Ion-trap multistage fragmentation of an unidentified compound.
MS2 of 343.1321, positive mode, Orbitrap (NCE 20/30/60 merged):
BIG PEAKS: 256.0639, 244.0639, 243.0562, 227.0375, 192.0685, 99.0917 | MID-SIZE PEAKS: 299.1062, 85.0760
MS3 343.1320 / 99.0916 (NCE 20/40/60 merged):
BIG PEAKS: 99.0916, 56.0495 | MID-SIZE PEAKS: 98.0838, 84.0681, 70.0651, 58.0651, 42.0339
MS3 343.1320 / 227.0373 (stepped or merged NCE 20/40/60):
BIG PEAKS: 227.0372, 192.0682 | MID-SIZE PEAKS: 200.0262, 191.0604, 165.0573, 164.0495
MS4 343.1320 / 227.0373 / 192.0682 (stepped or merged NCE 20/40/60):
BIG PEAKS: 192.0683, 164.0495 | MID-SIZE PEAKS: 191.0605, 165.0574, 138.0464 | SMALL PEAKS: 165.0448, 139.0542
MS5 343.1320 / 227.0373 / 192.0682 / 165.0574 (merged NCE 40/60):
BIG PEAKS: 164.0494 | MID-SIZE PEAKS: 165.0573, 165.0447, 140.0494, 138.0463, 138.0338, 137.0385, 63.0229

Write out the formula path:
C18H20ClN4O+, minus C13H9ClN2O gives C5H11N2+
C18H20ClN4O+, minus C5H12N2O gives C13H8ClN2+, minus Cl gives C13H8N2+, minus CHN gives C12H7N+
Precursor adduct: [M+H]+. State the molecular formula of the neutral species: C18H19ClN4O. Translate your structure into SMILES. C[N+]1([O-])CCN(C2=Nc3cc(Cl)ccc3Nc3ccccc32)CC1. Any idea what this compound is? Clozapine N-oxide.
